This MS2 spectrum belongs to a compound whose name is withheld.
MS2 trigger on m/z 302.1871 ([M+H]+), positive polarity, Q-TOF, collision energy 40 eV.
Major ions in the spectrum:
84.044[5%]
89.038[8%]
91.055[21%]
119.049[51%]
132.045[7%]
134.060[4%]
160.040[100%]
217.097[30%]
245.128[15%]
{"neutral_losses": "C5H11N (piperidine) to 217.097", "formula": "C17H23N3O2", "groups": "amide, urea, benzene ring, piperidine", "smiles": "O=C(NCc1cccc(C(=O)N2CCCCC2)c1)N1CCC1", "name": "N-{[3-(piperidine-1-carbonyl)phenyl]methyl}azetidine-1-carboxamide"}
